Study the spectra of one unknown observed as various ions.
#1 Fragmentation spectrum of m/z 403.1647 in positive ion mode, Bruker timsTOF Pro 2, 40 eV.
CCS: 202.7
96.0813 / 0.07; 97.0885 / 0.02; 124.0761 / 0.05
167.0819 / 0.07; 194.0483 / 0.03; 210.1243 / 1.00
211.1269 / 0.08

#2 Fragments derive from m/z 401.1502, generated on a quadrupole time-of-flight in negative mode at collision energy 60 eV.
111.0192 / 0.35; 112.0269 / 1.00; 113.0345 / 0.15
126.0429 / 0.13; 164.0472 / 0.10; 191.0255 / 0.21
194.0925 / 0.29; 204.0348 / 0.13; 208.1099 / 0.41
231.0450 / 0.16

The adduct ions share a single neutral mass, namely 402.1574 from 403.1647 as [M+H]+; 402.1575 from 401.1502 as [M-H]-.
1. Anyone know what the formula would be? C19H23ClN6O2
2. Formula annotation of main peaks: from the [M+H]+ precursor, 210.1243 C10H16N3O2+; 167.0819 C8H11N2O2+; 124.0761 C7H10NO+; 96.0813 C6H10N+
3. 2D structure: Cn1c(CN2CCC(C3(C)NC(=O)NC3=O)CC2)nnc1-c1ccc(Cl)cc1
